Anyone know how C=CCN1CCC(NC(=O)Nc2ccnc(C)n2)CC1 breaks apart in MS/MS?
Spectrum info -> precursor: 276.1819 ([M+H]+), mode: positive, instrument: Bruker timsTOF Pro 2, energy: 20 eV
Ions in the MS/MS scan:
* 110.072	20.1 [C5H8N3+]
* 124.112	5.8 [C8H14N+]
* 136.051	7.8 [C6H6N3O+]
* 141.140	4.4 [C8H17N2+]
* 167.118	100.0 [C9H15N2O+]
* 276.183	2.5 [C14H22N5O+]
Collision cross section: 262.3
